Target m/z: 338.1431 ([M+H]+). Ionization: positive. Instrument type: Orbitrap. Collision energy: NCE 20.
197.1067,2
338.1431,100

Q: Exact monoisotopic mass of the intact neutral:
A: 337.1361
Q: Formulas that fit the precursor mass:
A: C18H19N5S (-0.9 ppm), C7H19ClF3N9O (+1.5 ppm), C12H21ClF5N3 (+4.2 ppm), C9H19F4N5O4 (-4.4 ppm); 23 CHNOPSFCl formulas within 5 ppm
Q: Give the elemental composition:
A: C18H19N5S
Q: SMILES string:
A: c1cnc2nc(C3CCN(c4nnc(C5CC5)s4)CC3)ccc2c1
